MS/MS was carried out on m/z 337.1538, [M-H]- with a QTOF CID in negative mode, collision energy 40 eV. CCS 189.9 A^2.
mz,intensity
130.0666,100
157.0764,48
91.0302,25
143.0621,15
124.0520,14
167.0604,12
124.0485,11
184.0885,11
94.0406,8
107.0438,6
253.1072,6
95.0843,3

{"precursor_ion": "C16H17N8O-", "formula": "C16H18N8O", "groups": "urea, benzene ring, pyrazole", "smiles": "CC(NC(=O)N1Cc2cnn(-c3ccccc3)c2C1)c1nnnn1C"}
